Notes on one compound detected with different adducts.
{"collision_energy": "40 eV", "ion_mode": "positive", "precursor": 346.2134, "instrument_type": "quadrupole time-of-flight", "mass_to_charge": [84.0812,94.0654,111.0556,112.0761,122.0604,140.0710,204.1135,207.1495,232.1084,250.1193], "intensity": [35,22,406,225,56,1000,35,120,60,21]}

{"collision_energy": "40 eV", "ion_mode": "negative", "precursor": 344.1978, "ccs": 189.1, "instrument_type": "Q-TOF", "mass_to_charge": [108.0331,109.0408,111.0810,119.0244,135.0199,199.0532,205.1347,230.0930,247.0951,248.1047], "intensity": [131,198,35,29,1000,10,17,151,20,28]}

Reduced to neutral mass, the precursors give 345.2061 from 346.2134 as [M+H]+, 345.2051 from 344.1978 as [M-H]-.
FORMULA: C19H27N3O3
FRAGMENTS: from the [M-H]- precursor, 230.0930 C12H12N3O2-; 135.0199 C6H3N2O2-; 111.0810 C7H11O-; 109.0408 C5H5N2O-; 108.0331 C5H4N2O-
SMILES: CN1CCC(C(=O)Nc2ncccc2OCC2CCCCC2)CC1=O
NAME: N-[3-(cyclohexylmethoxy)pyridin-2-yl]-1-methyl-2-oxopiperidine-4-carboxamide
